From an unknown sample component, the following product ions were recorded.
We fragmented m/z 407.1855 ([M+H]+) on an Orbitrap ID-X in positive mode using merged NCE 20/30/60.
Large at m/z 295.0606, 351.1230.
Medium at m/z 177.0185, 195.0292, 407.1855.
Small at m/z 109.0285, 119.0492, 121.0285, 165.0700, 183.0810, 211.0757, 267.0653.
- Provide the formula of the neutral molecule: C25H26O5
- Class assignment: Phenylpropanoids and polyketides > Isoflavonoids > Isoflavans
- Structural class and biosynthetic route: Shikimates and Phenylpropanoids > Isoflavonoids > Isoflavones
- Best-matching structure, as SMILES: CC(C)=CCc1c(O)c(CC=C(C)C)c2occ(-c3ccc(O)cc3)c(=O)c2c1O
- Can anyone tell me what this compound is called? 6,8-diprenylgenistein
